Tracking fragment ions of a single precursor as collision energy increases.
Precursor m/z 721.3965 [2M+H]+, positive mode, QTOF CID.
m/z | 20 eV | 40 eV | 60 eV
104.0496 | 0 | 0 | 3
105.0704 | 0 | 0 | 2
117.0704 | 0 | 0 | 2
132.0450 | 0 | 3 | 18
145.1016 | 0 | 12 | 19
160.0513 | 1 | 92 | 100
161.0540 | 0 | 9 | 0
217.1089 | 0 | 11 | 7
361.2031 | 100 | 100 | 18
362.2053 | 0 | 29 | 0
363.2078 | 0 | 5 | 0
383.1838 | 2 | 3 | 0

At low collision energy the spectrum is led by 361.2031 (C22H25N4O+); at high energy, 160.0513 (C8H6N3O+) takes over.
{"fragments": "361.2031 C22H25N4O+; 217.1089 C11H13N4O+; 160.0513 C8H6N3O+; 145.1016 C11H13+", "formula": "C22H24N4O", "smiles": "Cc1ccccc1C1CC(N(C(=O)c2ccc3c(c2)nnn3C)C2CC2)C1"}
